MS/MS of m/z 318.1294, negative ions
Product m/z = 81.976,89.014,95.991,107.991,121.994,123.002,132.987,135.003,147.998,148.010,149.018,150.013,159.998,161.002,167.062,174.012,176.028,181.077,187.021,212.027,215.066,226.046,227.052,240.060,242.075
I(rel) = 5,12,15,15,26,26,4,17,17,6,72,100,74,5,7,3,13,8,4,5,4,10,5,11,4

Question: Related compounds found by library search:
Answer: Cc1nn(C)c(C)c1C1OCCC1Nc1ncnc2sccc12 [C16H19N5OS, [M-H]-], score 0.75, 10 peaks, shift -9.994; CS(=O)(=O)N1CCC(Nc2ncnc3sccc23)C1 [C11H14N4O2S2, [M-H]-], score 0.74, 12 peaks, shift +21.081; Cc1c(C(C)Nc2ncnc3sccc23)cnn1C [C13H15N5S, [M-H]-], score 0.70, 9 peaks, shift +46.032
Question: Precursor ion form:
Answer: [M-H]-
Question: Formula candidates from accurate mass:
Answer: C16H18F5N (+2.3 ppm), C13H20ClF2N5 (-2.7 ppm), C16H21N3O2S (+3.8 ppm), C13H19F2N3O4 (+7.3 ppm), C13H17N7O3 (-8.2 ppm); 43 CHNOPSFCl formulas within 10 ppm
Question: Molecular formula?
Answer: C16H21N3O2S
Question: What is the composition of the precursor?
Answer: C16H20N3O2S-
Question: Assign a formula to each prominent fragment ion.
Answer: 159.998 C7H2N3S-, 150.013 C6H4N3S-, 149.018 C7H5N2S-, 147.998 C6H2N3S-, 135.003 C6H3N2S-
Question: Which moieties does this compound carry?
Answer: thiophene; pyrimidine
Question: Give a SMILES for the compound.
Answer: CCOC1CC(Nc2ncnc3sccc23)C12CCOCC2
Question: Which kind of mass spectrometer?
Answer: Bruker timsTOF Pro 2
Question: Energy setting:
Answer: 60 eV
Question: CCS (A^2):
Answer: 178.5
